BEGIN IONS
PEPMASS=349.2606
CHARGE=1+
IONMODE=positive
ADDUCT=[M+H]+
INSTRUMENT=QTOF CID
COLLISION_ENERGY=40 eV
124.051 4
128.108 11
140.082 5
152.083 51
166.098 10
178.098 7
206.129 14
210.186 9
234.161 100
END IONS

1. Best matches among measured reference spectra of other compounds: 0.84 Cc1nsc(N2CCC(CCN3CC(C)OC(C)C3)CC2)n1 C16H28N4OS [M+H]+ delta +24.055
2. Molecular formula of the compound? C19H32N4O2
3. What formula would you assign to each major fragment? 234.161 C13H20N3O+; 206.129 C11H16N3O+; 166.098 C8H12N3O+; 152.083 C7H10N3O+; 128.108 C7H14NO+
4. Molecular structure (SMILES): CCn1ccnc(N2CCC(CCN3CC(C)OC(C)C3)CC2)c1=O
